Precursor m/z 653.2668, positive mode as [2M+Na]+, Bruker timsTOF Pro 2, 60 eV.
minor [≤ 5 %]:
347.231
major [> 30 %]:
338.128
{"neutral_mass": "315.1383", "formula": "C17H18FN3O2", "smiles": "O=C(NC1CCCOc2c(F)cccc21)c1cc2n(n1)CCC2"}
